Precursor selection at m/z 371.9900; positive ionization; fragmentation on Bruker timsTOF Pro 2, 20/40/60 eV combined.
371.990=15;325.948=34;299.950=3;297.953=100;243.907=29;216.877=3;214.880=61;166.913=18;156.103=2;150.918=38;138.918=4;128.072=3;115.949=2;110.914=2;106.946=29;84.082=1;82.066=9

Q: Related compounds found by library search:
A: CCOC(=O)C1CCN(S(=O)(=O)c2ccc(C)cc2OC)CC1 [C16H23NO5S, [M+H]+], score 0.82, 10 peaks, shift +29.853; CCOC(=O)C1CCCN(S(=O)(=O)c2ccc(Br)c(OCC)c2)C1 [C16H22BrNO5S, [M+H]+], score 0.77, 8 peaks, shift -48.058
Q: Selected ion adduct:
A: [M+H]+
Q: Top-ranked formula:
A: C12H15Cl2NO4S2
Q: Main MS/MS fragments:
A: 297.953 C9H10Cl2NO2S2+, 214.880 C4HCl2O2S2+, 150.918 C4HCl2S+
Q: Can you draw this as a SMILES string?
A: CCOC(=O)C1CCN(S(=O)(=O)c2cc(Cl)sc2Cl)CC1
